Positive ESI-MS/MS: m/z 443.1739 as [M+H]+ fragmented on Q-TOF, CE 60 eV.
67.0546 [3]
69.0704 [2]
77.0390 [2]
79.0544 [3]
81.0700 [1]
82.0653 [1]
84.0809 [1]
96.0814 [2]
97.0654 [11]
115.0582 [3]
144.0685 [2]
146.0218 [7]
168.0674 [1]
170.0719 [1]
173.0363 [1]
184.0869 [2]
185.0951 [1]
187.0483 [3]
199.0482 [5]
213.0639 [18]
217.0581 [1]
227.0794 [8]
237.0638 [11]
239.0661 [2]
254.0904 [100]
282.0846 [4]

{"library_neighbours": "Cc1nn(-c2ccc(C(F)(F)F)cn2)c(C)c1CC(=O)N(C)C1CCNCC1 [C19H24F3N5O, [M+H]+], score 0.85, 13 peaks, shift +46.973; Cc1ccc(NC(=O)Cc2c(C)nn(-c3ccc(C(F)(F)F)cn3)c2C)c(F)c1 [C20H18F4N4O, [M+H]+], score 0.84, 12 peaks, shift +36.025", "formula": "C20H25F3N4O2S", "fragments": "282.0846 C13H11F3N3O+, 254.0904 C12H11F3N3+, 237.0638 C12H8F3N2+, 146.0218 C6H3F3N+, 97.0654 C6H9O+", "smiles": "CSC1(CNC(=O)Cc2c(C)nn(-c3ccc(C(F)(F)F)cn3)c2C)CCOCC1"}
